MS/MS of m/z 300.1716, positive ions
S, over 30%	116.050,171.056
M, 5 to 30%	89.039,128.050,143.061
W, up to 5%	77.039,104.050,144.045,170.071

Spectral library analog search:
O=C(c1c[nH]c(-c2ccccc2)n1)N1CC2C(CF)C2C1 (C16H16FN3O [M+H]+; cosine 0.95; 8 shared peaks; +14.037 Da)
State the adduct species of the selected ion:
[M+H]+
Formulas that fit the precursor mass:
C10H21N9S (+0.9 ppm), C17H21N3O2 (+3.2 ppm), C12H19F2N7 (-8.9 ppm); 22 CHNOPSFCl formulas within 10 ppm
Top-ranked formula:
C17H21N3O2
For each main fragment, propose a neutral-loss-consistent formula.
171.056 C10H7N2O+, 143.061 C9H7N2+, 128.050 C9H6N+
What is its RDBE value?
9
In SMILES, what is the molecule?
CC1(CNC(=O)c2c[nH]c(-c3ccccc3)n2)CCOCC1
Common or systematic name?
N-[(4-methyloxan-4-yl)methyl]-2-phenyl-1H-imidazole-4-carboxamide
Instrument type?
Bruker timsTOF Pro 2
Which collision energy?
60 eV
Collision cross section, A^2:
178.9
